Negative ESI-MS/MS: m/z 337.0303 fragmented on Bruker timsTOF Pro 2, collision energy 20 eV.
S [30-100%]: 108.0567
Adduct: [M-H]-. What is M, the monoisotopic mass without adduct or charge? 338.0378. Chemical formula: C13H15BrN4O2. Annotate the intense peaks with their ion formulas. 108.0567 C5H6N3-. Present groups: amide; methoxy; benzene ring; aryl bromide. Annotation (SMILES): COc1cc(Br)cc(C(=O)NC(C)(C)c2c[nH]nn2)c1.
